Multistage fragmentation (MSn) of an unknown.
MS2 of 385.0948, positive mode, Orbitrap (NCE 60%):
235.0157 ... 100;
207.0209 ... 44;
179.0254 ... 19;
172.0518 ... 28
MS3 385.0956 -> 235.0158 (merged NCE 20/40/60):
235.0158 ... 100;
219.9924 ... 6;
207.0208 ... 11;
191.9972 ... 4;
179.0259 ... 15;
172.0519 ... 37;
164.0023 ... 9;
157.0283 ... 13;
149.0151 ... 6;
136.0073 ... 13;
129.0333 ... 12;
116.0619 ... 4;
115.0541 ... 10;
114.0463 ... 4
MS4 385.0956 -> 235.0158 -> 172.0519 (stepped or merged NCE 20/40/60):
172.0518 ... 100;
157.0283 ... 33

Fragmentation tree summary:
C20H18ClN2O4+ -(C8H10N2O)-> C12H8ClO3+ -(CClO)-> C11H8O2+
Adduct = [M+H]+
Formula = C20H17ClN2O4
Smiles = COc1cc(Cl)cc2c1OC=CC(C(=O)Nc1ccc(NC(C)=O)cc1)=C2
